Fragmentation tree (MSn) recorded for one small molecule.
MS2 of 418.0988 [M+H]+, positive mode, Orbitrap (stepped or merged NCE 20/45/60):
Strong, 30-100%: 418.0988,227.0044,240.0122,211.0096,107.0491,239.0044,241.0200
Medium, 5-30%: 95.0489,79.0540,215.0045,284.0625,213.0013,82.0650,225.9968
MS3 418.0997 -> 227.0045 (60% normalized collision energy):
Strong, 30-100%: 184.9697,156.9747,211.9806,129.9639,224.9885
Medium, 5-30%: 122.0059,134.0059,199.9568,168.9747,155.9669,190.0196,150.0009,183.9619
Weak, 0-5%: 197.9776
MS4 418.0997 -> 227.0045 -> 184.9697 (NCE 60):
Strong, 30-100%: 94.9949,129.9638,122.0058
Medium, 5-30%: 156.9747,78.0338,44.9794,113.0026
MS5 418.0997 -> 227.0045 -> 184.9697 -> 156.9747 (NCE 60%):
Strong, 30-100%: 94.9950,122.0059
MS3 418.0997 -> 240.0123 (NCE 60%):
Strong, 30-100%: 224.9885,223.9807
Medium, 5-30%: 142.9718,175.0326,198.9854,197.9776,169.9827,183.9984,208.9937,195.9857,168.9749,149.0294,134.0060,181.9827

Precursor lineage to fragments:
C20H21ClN3O3S+ -(C11H13NO2)-> C9H8ClN2OS+ -(C2H4N)-> C7H4ClNOS+ -(CO)-> C6H4ClNS+
- Top-ranked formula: C20H20ClN3O3S
- Proposed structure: COc1ccc(Cl)c2sc(N3CCN(C(=O)COc4ccccc4)CC3)nc12
